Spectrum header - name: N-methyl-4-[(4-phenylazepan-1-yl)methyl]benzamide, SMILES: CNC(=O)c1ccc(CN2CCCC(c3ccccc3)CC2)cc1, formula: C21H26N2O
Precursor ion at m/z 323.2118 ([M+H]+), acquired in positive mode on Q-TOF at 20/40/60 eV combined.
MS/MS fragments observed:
m/z 90.047[5] [C7H6+] 91.055[7] [C7H7+] 105.068[5] 107.050[4] [C7H7O+] 118.042[4] [C8H6O+] 120.082[100] [C8H10N+] 148.077[36] [C9H10NO+] 174.128[4] [C12H16N+] 323.212[72] [C21H27N2O+].
CCS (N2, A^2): 179.4
